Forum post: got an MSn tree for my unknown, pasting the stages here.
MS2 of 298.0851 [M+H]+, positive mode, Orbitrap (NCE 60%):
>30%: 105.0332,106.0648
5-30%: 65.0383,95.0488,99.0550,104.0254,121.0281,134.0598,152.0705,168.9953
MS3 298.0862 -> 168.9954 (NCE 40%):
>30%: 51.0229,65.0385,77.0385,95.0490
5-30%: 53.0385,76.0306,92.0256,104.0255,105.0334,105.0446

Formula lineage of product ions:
C12H16N3O4S+ -(C5H11N3O)-> C7H5O3S+
1. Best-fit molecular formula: C12H15N3O4S
2. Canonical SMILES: CNC(=O)c1cccc(S(=O)(=O)N2CCNC(=O)C2)c1
